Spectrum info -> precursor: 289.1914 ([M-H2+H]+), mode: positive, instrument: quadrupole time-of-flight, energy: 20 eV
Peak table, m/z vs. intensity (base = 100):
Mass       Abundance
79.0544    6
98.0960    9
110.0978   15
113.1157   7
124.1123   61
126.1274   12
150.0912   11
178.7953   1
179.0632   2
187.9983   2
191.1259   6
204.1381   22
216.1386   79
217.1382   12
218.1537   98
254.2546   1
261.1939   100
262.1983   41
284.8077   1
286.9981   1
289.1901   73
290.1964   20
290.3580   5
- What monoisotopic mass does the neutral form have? 290.1994
- Predicted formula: C17H26N2O2
- Which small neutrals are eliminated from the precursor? CO (carbon monoxide) to 261.1939
- What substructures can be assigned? amide, phenol, tertiary amine, benzene ring
- Report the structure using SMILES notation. Cc1ccc(NC(=O)C(C)N2CCCCCC2)c(C)c1O
